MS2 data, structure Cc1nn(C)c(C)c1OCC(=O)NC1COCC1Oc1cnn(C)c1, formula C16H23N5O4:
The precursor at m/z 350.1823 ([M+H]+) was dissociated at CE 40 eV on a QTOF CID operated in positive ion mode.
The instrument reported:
- big peaks (>30%): 139.087 [C7H11N2O+]	125.071 [C6H9N2O+]	127.087 [C6H11N2O+]
- mid-size peaks (5-30%): 126.079	98.060 [C5H8NO+]	97.076 [C5H9N2+]	98.048	99.058	111.092 [C6H11N2+]	109.076 [C6H9N2+]	86.061 [C4H8NO+]	210.125 [C10H16N3O2+]	110.084 [C6H10N2+]	184.109 [C8H14N3O2+]	210.088 [C9H12N3O3+]	96.081
- small peaks (<5%): 72.082 [C4H10N+]	111.055 [C5H7N2O+]	82.066 [C5H8N+]	167.082 [C8H11N2O2+]
CCS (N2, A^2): 174.2
